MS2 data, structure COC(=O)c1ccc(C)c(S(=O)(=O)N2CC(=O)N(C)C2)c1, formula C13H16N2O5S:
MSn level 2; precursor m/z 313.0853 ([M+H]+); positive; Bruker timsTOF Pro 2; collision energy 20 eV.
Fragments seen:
Dominant (over 30%): [149.061 [C9H9O2+] / 183.012 [C8H7O3S+] / 281.060 [C12H13N2O4S+]]
Intermediate (5 to 30%): [83.061 [C4H7N2+] / 119.050 [C8H7O+] / 135.045 [C8H7O2+] / 177.067 / 213.022 [C9H9O4S+] / 233.094 / 299.070 [C12H15N2O5S+]]
Minor (up to 5%): [121.065 [C8H9O+] / 180.996 [C8H5O3S+] / 210.022 [C9H8NO3S+] / 313.086 [C13H17N2O5S+]]
